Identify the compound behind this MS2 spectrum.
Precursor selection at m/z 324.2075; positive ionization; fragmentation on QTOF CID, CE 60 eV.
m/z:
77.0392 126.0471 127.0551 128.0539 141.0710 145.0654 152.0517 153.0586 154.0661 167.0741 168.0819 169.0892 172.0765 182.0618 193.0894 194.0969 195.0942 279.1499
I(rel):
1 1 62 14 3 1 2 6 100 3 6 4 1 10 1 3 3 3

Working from [M+H]+: M = 324.2075 - 1.0073 = 323.2002 Da.
10 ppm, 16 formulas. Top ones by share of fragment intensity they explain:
C20H25N3O +1.4 ppm, 94%
C10H23F2N9O +2.7 ppm, 56%
C12H29N5O3S +3.4 ppm, 17%
C13H22FN9 +6.2 ppm, 40%
Top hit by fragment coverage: C20H25N3O [+1.4 ppm, RDBE 10]
Sub-formulas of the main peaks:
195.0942 C13H11N2+, loss of C7H15NO
182.0618 C12H8NO+, loss of C8H18N2
154.0661 C11H8N+, loss of C9H18N2O
153.0586 C11H7N+, loss of C9H19N2O
The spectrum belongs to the C20H25N3O compound c1ncc(-c2ccccc2)cc1C(=O)N1CCCCC1CN(C)C.
